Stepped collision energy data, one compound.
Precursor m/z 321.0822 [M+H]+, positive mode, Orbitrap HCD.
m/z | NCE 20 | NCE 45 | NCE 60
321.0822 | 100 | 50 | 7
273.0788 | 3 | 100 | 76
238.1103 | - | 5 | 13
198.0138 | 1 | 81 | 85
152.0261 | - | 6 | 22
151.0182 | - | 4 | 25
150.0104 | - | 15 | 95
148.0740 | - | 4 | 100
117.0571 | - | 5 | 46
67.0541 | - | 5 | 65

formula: C16H17ClN2OS
smiles: CSc1nc2c(c(=O)n1-c1cccc(Cl)c1C)CCCC2
